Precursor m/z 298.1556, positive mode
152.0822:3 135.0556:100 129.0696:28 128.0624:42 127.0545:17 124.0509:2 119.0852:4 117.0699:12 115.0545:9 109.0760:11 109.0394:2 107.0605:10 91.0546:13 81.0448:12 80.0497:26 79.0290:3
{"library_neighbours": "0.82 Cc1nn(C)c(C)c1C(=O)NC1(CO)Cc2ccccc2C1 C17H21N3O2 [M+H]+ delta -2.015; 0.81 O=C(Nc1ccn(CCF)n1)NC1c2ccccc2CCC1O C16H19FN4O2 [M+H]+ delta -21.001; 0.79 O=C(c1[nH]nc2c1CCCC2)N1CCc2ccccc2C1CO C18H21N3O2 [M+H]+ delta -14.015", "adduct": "[M+H]+", "neutral_mass": "297.1477", "candidate_formulas": "C17H19N3O2 (+2.0 ppm), C16H24ClNO2 (-4.1 ppm), C10H24FN5S2 (+8.8 ppm); 22 CHNOPSFCl formulas within 10 ppm", "formula": "C17H19N3O2", "fragments": "135.0556 C7H7N2O+; 129.0696 C10H9+; 128.0624 C10H8+; 127.0545 C10H7+; 91.0546 C7H7+", "rdbe": "10", "groups": "amide, alcohol, benzene ring, pyrazole", "smiles": "O=C(NC1c2ccccc2CCC1O)c1cnn2c1CCC2", "instrument": "Bruker timsTOF Pro 2", "collision_energy": "60 eV", "ccs": "171.0"}
